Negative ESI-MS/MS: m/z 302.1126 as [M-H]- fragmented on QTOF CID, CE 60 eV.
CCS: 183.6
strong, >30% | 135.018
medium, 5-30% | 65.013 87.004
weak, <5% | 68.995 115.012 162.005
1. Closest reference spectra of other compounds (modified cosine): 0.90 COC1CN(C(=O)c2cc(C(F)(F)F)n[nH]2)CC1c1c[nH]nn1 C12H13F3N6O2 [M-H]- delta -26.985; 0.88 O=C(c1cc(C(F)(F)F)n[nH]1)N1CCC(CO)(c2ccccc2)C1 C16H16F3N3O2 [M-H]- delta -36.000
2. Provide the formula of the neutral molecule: C13H16F3N3O2
3. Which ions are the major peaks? 135.018 C4H2F3N2-, 68.995 CF3-, 65.013 C3HN2-
4. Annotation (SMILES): C1CCC1(O)C1(CNC(=O)c2cc(C(F)(F)F)n[nH]2)CC1
